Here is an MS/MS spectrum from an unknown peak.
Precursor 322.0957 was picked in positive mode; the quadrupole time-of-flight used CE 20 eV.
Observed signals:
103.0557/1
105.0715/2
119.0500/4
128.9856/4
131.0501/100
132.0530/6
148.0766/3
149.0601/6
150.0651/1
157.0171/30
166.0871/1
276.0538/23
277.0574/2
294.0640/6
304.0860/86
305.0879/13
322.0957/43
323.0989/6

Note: [M+H]+ assumed; M = 322.0957 - 1.0073 = 321.0884 Da.
formula_candidates=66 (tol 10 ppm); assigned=C15H16ClN3O3; error=+1.3 ppm; rdbe=9
Fragments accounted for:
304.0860 C15H15ClN3O2+, loss of water (H2O)
294.0640 C13H13ClN3O3+, loss of ethylene (C2H4)
276.0538 C13H11ClN3O2+, loss of C2H6O
157.0171 C6H6ClN2O+, loss of C9H11NO2
149.0601 C9H9O2+, loss of C6H8ClN3O
148.0766 C9H10NO+, loss of C6H7ClN2O2
131.0501 C9H7O+, loss of C6H10ClN3O2
128.9856 C4H2ClN2O+, loss of C11H15NO2
119.0500 C8H7O+, loss of C7H10ClN3O2
Identified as CCn1ncc(Cl)c1C(=O)NCCc1ccc(C(=O)O)cc1 (molecular formula C15H16ClN3O3).
